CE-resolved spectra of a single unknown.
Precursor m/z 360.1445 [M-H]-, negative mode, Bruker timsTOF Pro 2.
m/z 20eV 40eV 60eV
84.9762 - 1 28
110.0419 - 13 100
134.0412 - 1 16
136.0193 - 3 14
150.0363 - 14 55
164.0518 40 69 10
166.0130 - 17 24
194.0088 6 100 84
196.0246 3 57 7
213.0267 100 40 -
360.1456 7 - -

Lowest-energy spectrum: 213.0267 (C9H8FNO2S-) on top. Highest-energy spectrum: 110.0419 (C6H5FN-) on top.
fragments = 213.0267 C9H8FNO2S-, 196.0246 C9H7FNOS-, 194.0088 C9H5FNOS-, 166.0130 C8H5FNS-, 164.0518 C9H7FNO-, 150.0363 C8H5FNO-, 134.0412 C8H5FN-, 110.0419 C6H5FN-
formula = C20H24FNO2S
smiles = CC(C)(C)c1ccc(CS(=O)CCC(=O)Nc2ccc(F)cc2)cc1
name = 3-[(4-tert-butylphenyl)methanesulfinyl]-N-(4-fluorophenyl)propanamide
